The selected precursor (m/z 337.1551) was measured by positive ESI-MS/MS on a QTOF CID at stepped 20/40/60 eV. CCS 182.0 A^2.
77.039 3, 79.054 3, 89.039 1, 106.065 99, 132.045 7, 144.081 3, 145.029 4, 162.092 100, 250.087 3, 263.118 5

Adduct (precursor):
[M+H]+
Neutral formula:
C20H20N2O3
For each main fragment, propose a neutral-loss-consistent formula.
162.092 C10H12NO+, 132.045 C8H6NO+, 106.065 C7H8N+
Groups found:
amide, benzene ring, furan
Structure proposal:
CCC(=O)Nc1ccccc1CN(C)C(=O)c1cc2ccccc2o1
